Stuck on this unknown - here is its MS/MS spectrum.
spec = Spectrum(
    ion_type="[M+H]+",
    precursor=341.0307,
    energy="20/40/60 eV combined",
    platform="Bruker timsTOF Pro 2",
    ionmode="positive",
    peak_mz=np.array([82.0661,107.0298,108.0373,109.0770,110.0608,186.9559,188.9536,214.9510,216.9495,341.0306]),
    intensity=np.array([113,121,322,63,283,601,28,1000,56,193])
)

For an [M+H]+ ion, the uncharged species has mass 341.0307 - 1.0073 = 340.0234 Da.
The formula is C14H14BrFN2O2 (+3.4 ppm, RDBE 8).
Product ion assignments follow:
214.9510 C8H5BrFO+, loss of C6H10N2O
186.9559 C7H5BrF+, loss of C7H10N2O2
108.0373 C7H5F+, loss of C7H10BrN2O2
107.0298 C7H4F+, loss of C7H11BrN2O2
82.0661 C5H8N+, loss of C9H7BrFNO2
Which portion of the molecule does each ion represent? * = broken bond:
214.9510 *C(=O)c1cc(F)cc(Br)c1C
186.9559 *c1cc(F)cc(Br)c1C
108.0373 *c1cc(F)cc(*)c1C
107.0298 *c1cc(F)cc(*)c1C
Candidate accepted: CCc1nc(CNC(=O)c2cc(F)cc(Br)c2C)co1, C14H14BrFN2O2.
